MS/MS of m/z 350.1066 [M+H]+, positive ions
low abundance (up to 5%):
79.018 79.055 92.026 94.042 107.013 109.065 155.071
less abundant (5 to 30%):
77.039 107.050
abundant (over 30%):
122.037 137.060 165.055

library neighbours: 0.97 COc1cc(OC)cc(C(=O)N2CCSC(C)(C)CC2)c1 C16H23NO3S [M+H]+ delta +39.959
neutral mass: 349.0984
formula: C17H19NO5S
fragments: 165.055 C9H9O3+, 137.060 C8H9O2+, 122.037 C7H6O2+
diagnostic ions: 77.039 = phenyl
smiles: COc1cc(OC)cc(C(=O)NCCS(=O)(=O)c2ccccc2)c1
instrument: Bruker timsTOF Pro 2
collision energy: 40 eV
ccs: 183.3
